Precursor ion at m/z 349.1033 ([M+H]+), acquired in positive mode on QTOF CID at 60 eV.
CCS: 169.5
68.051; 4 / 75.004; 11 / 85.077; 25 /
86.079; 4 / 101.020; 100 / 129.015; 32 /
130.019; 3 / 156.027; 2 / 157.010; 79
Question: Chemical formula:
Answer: C14H18F2N2O4S
Question: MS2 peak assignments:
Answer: 157.010 C7H3F2O2+, 129.015 C6H3F2O+, 101.020 C5H3F2+, 68.051 C4H6N+
Question: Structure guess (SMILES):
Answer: c1c(F)cc(C(=O)N2CCN(S(=O)(=O)CC)CC2C)c(O)c1F
